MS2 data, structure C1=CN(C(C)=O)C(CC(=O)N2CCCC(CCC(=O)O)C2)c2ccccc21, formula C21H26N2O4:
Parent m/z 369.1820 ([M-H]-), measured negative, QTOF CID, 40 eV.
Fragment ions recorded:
M/Z          intensity
-------------------------
126.091      5
140.052      2
143.049      6
154.124      6
156.102      100
196.137      5
198.113      25
300.161      7
327.171      7
369.183      7
Collision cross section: 195.7
